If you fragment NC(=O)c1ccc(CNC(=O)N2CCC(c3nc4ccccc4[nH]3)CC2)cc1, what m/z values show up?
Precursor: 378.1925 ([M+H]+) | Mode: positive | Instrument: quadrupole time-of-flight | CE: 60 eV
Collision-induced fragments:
(106.0655, 211) <C7H8N+>;(119.0606, 203) <C7H7N2+>;(131.0609, 217) <C8H7N2+>;(132.0682, 265) <C8H8N2+>;(156.0685, 272) <C10H8N2+>;(157.0763, 617) <C10H9N2+>;(158.0838, 828) <C10H10N2+>;(169.0763, 387) <C11H9N2+>;(170.0838, 349) <C11H10N2+>;(171.0913, 244) <C11H11N2+>;(185.1076, 999) <C12H13N2+>;(228.1132, 334) <C13H14N3O+>
CCS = 185.6
